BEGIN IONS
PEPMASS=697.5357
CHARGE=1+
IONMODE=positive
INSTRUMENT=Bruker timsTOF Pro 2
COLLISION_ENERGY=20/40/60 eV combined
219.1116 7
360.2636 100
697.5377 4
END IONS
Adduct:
[2M+Na]+
Deduce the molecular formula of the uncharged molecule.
C19H35N3O2
Exercise: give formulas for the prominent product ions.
219.1116 C10H16N2NaO2+
Identify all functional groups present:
amide, urea, long alkyl chain
Structure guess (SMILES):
CN(C(=O)NCCC(=O)NC1CCCCC1)C1CCCCCCC1
